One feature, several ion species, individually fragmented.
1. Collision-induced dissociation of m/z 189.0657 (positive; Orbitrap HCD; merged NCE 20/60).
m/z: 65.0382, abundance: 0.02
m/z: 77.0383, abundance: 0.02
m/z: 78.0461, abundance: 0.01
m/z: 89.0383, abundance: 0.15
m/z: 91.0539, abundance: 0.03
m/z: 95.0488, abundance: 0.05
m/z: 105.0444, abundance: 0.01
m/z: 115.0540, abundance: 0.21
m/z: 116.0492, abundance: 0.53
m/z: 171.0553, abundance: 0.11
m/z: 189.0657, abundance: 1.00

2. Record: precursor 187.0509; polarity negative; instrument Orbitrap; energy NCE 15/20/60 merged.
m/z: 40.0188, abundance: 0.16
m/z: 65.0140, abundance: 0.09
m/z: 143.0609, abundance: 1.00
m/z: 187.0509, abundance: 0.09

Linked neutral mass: 188.0584 from 189.0657 as [M+H]+; 188.0582 from 187.0509 as [M-H]-
Which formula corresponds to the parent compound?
C10H8N2O2
Key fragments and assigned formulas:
from the [M+H]+ precursor, 171.0553 C10H7N2O+
Canonical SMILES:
[nH]1nc(-c2ccccc2)cc1C(=O)O
